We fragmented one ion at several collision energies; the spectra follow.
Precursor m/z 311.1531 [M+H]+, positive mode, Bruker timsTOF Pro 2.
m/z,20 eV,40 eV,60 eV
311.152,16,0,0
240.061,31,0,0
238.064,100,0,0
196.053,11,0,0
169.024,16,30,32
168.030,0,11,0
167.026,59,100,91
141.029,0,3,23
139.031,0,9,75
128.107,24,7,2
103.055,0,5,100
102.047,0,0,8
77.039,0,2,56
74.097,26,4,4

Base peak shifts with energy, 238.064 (C12H13ClNO2+) first, then 103.055 (C8H7+) at the top of the ramp.
Q: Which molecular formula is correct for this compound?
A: C16H23ClN2O2
Q: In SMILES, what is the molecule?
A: CCN(CC)C(=O)CCNC(=O)c1cc(C)c(C)cc1Cl
